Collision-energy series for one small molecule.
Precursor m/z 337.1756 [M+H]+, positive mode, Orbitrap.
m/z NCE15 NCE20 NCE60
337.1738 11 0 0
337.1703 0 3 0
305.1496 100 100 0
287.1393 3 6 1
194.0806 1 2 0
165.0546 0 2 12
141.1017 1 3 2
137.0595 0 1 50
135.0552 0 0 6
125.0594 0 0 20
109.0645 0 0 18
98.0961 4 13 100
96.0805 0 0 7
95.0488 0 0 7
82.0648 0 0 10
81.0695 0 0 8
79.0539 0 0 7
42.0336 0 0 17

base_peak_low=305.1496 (C16H21N2O4+); base_peak_high=98.0961 (C6H12N+)
- Peak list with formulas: 305.1496 C16H21N2O4+, 165.0546 C9H9O3+, 137.0595 C8H9O2+, 125.0594 C7H9O2+, 109.0645 C7H9O+, 98.0961 C6H12N+, 42.0336 C2H4N+
- What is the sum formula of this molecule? C17H24N2O5
- In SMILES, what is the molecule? COC(=O)N1CCC(CNC(=O)COc2cccc(OC)c2)CC1
